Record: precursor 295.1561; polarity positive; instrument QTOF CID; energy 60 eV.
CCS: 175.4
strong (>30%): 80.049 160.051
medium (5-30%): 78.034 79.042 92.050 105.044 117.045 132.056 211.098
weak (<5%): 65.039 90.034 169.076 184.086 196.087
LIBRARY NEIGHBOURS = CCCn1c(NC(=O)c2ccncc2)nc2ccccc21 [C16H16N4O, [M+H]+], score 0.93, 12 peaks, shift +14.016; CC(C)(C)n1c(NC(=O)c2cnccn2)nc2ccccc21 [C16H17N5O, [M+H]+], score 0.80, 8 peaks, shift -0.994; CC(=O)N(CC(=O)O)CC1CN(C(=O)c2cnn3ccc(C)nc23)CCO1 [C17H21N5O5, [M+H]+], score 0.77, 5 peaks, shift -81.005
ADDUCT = [M+H]+
CANDIDATE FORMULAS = C17H18N4O (+2.6 ppm), C17H26S2 (+4.2 ppm), C12H18F4N4 (+7.0 ppm), C16H22O5 (+7.1 ppm); 21 CHNOPSFCl formulas within 10 ppm
FORMULA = C17H18N4O
PRECURSOR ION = C17H19N4O+
FRAGMENTS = 160.051 C8H6N3O+, 132.056 C7H6N3+, 80.049 C5H6N+
SMILES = CC(C)(C)n1c(NC(=O)c2ccncc2)nc2ccccc21
NAME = N-(1-tert-butyl-1H-1,3-benzodiazol-2-yl)pyridine-4-carboxamide
